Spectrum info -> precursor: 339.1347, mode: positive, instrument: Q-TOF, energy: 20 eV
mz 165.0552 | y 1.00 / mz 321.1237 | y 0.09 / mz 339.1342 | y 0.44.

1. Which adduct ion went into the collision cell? [M+H]+
2. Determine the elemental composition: C19H18N2O4
3. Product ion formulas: 321.1237 C19H17N2O3+; 165.0552 C9H9O3+
4. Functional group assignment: amide, methoxy, benzene ring, pyridine
5. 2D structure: COc1ccc(OC)c(C(=O)Nc2cccc3c(OC)ccnc23)c1
